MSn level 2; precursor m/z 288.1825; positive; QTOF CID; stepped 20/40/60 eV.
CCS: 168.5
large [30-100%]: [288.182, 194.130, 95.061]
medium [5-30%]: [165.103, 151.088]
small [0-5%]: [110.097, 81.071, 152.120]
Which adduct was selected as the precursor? [M+H]+. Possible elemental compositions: C12H22FN5O2 (-1.8 ppm), C15H21N5O (+2.1 ppm), C15H29NS2 (+3.8 ppm), C9H23F2N5O3 (-5.8 ppm), C12H25N5OS (-9.6 ppm); 10 CHNOPSFCl formulas within 10 ppm. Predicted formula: C15H21N5O. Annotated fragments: 194.130 C10H16N3O+; 165.103 C9H13N2O+; 95.061 C5H7N2+. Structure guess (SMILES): Cc1nnc(C23CCCC2CN(Cc2n[nH]cc2C)C3)o1.
